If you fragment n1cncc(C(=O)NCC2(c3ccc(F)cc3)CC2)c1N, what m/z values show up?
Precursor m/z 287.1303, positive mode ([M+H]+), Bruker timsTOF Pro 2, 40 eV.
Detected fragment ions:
121.046	100
122.036	71
109.046	61
149.077	33
95.025	24
139.063	19
101.039	19
134.053	11
166.103	9
129.070	8
150.054	8
147.061	7
95.049	3
133.046	3
Ion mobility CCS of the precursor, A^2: 168.7
